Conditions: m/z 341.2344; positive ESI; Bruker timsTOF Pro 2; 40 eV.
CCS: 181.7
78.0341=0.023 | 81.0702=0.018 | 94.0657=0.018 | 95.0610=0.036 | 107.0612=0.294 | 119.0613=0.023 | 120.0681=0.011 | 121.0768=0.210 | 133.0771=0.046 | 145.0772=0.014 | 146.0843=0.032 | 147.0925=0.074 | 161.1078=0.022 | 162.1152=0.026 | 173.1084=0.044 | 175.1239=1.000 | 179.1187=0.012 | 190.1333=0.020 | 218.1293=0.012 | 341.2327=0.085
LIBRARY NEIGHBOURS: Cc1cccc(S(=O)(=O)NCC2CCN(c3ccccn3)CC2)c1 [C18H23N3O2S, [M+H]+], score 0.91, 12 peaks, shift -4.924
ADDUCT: [M+H]+
NEUTRAL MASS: 340.2263
CANDIDATE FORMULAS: C17H29FN4O2 (-1.0 ppm), C12H30ClFN8 (+1.5 ppm), C20H28N4O (+2.4 ppm), C20H36S2 (+3.8 ppm), C17H34F2O2S (+7.0 ppm); 20 CHNOPSFCl formulas within 10 ppm
FORMULA: C20H28N4O
FRAGMENTS: 175.1239 C11H15N2+, 121.0768 C7H9N2+, 107.0612 C6H7N2+
SMILES: c1cccnc1N1CCC(CN(CC)C(=O)C2(C#N)CCCC2)CC1
